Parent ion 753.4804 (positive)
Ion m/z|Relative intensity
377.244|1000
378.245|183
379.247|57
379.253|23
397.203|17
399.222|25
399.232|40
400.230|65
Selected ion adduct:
[2M+H]+
Elemental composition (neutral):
C21H32N2O4
Which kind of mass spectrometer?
Bruker timsTOF Pro 2
CE:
20 eV
CCS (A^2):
272.8
